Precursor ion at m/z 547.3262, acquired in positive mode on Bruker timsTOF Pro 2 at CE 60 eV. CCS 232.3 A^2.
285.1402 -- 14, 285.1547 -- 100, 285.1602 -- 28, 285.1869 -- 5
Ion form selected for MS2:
[2M+Na]+
Elemental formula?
C15H22N2O2
